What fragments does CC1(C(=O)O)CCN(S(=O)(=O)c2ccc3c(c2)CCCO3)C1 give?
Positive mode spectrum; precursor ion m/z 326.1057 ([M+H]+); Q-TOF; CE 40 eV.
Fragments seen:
77.039=5 <C6H5+> | 79.054=7 <C6H7+> | 82.066=5 <C5H8N+> | 84.081=7 <C5H10N+> | 103.055=7 <C8H7+> | 105.034=8 <C7H5O+> | 105.070=42 <C8H9+> | 133.065=100 <C9H9O+> | 149.060=38 | 197.028=31 <C9H9O3S+>
Collision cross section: 170.8
